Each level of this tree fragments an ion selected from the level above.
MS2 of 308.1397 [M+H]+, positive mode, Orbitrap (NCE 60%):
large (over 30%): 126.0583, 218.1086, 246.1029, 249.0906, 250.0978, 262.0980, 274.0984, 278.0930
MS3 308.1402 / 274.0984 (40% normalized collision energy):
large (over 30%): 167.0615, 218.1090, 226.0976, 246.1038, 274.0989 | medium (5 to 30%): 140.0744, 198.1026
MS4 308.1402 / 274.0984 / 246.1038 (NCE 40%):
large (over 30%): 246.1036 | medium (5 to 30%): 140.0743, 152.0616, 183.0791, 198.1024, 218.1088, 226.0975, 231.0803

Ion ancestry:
C15H19FN3O3+, minus CH6O gives C14H13FN3O2+, minus CO gives C13H13FN3O+
FORMULA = C15H18FN3O3
SMILES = CCc1ncnc(Nc2cc(OC)c(OC)c(OC)c2)c1F
